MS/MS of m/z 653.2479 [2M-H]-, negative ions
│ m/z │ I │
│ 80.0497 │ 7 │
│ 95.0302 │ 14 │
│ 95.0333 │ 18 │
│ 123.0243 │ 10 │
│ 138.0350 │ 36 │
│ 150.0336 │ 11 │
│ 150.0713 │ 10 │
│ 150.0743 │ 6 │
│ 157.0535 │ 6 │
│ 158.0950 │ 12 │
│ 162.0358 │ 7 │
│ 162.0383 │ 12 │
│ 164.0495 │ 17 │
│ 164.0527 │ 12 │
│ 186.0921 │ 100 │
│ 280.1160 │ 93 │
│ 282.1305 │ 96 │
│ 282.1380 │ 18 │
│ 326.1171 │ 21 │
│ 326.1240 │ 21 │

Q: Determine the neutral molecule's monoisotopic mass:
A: 327.1271
Q: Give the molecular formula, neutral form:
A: C19H18FNO3
Q: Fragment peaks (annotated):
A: 282.1305 C18H17FNO-, 186.0921 C12H12NO-, 150.0713 C9H9FN-, 95.0302 C6H4F-, 80.0497 C5H6N-
Q: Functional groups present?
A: carboxylic acid, amide, benzene ring, piperidine, aryl fluoride
Q: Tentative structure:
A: O=C(O)c1ccccc1C1CCN(C(=O)c2ccc(F)cc2)CC1
Q: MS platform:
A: Bruker timsTOF Pro 2
Q: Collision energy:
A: 60 eV
Q: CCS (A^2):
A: 255.8
